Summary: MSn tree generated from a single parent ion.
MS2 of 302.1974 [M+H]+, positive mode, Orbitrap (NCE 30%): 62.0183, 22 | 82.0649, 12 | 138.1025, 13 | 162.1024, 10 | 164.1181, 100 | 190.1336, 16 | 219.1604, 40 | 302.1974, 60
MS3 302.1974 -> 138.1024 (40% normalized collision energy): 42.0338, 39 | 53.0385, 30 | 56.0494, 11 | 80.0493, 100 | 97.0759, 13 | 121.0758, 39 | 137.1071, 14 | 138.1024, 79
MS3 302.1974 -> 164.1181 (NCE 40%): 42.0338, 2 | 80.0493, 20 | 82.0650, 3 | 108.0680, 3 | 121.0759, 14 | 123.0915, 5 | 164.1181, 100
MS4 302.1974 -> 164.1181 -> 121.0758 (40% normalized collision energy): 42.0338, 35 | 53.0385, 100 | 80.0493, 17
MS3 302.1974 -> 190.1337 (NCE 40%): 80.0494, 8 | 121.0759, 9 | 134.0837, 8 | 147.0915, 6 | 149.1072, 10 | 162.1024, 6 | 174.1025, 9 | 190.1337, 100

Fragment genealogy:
C16H24N5O+ -(C9H12N2O)-> C7H12N3+
C16H24N5O+ -(C7H10N2O)-> C9H14N3+ -(C2H5N)-> C7H9N2+
C16H24N5O+ -(C5H8N2O)-> C11H16N3+
Q: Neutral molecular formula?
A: C16H23N5O
Q: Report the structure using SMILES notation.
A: Cc1nc(C)c(C)c(N2CCN(Cc3cc(C)on3)CC2)n1
